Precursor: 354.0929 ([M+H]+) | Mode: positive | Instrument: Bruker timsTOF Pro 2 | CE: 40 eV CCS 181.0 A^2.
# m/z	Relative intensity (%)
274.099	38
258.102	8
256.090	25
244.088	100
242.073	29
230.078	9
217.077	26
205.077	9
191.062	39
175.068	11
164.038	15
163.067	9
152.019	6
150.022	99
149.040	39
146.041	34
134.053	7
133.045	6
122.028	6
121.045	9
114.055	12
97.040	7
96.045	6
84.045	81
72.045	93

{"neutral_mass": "353.0846", "fragments": "244.088 C13H11FN3O+; 150.022 C4H8NO3S+; 72.045 C3H6NO+", "formula": "C15H16FN3O4S", "rdbe": "9", "groups": "sulfonamide, benzene ring, morpholine, aryl fluoride", "smiles": "CS(=O)(=O)N1CCOC(c2nnc(C=Cc3ccc(F)cc3)o2)C1"}
